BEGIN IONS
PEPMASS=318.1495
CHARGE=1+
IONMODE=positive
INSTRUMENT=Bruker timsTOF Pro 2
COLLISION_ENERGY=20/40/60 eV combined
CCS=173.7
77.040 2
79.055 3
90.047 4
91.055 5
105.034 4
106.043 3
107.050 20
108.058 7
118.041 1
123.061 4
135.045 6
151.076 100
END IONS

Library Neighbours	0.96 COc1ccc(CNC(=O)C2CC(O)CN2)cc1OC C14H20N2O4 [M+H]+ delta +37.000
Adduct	[M+H]+
Formula	C18H20FNO3
Fragments	123.061 C8H8F+; 107.050 C7H7O+; 105.034 C7H5O+; 90.047 C7H6+
Smiles	COc1ccc(CNC(=O)CCc2ccccc2F)cc1OC
